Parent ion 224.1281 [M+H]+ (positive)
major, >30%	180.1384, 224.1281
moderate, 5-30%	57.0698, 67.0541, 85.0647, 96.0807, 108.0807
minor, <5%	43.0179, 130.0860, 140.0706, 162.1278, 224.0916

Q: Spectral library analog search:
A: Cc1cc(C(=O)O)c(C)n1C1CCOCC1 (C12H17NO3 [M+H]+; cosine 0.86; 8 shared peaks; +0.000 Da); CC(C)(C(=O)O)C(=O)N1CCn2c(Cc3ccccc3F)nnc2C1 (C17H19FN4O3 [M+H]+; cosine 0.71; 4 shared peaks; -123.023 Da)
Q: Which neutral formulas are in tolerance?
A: C12H17NO3 (-0.1 ppm), C10H19F2NS (+0.9 ppm), C7H18ClN5O (+3.7 ppm), C6H18N5O2P (+4.5 ppm)
Q: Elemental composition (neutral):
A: C12H17NO3
Q: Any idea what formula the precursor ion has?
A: C12H18NO3+
Q: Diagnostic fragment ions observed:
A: 57.0698 = butyl cation
Q: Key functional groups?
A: carboxylic acid
Q: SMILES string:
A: Cc1cc(C(=O)O)c(C)n1C1CCCOC1
Q: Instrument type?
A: Orbitrap ID-X
Q: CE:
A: NCE 20%
